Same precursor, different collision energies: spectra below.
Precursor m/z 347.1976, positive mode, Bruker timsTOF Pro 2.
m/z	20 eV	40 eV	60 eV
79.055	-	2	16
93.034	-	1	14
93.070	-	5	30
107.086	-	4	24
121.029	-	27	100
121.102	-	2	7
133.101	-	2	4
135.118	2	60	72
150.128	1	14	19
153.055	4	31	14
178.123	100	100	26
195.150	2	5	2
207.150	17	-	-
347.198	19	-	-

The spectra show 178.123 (C11H16NO+) as the strongest signal at low energy, with 121.029 (C7H5O2+) taking its place at high energy.
Question: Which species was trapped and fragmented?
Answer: [M+H]+
Question: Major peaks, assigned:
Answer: 207.150 C12H19N2O+, 178.123 C11H16NO+, 153.055 C8H9O3+, 150.128 C10H16N+, 135.118 C10H15+, 121.029 C7H5O2+, 107.086 C8H11+, 93.070 C7H9+
Question: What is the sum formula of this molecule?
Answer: C19H26N2O4
Question: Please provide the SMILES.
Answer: COC(=O)c1cc(CNC(=O)N2CC3CC4CC(C3)CC2C4)oc1C
